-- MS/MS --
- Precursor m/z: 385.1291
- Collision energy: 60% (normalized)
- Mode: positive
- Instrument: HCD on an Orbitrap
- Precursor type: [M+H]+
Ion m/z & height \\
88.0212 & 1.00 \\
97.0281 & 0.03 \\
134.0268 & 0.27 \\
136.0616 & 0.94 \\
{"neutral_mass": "384.1216", "diagnostic_ions": "136.0616 = protonated adenine", "formula": "C14H20N6O5S", "class": "5-deoxy-5-thionucleosides", "np_class": "Carbohydrates > Nucleosides", "groups": "carboxylic acid; alcohol; primary amine; thioether; imidazole; pyrimidine", "smiles": "Nc1ncnc2c1ncn2C1OC(CSCCC(N)C(=O)O)C(O)C1O", "name": "S-adenosylhomocysteine"}
